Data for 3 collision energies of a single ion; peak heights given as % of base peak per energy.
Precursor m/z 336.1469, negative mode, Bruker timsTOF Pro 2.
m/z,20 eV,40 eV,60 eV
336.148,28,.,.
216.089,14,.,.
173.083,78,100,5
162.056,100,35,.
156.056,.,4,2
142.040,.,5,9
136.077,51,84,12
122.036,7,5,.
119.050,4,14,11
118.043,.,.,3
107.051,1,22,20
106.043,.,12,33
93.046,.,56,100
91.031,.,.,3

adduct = [M-H]-
fragments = 216.089 C10H10N5O-; 173.083 C9H9N4-; 162.056 C9H8NO2-; 136.077 C8H10NO-; 119.050 C8H7O-; 107.051 C7H7O-; 106.043 C5H4N3-
formula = C18H19N5O2
smiles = C(Cc1cccc(O)c1)NC(=O)Nc1cc(C)nn1-c1ccccn1
